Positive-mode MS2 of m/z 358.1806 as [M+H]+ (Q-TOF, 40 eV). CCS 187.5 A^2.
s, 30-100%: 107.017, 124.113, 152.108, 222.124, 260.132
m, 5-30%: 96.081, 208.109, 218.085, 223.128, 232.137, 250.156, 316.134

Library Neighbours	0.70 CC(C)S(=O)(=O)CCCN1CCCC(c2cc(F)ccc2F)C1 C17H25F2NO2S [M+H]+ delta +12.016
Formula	C16H27N3O4S
Smiles	Cc1cc(NC(=O)C2CCN(CCCS(=O)(=O)C(C)C)CC2)no1
